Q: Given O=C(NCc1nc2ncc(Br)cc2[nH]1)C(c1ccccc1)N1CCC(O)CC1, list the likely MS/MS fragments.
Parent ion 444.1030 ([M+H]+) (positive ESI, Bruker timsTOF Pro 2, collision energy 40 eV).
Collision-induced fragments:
abundant (30-100%): 190.1230. less abundant (5-30%): 91.0552 106.0656 209.9659 224.9776 285.9975 343.0200. low abundance (0-5%): 102.0912 160.1127 172.1119 300.0133 315.0231 325.0102.
Collision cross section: 203.8
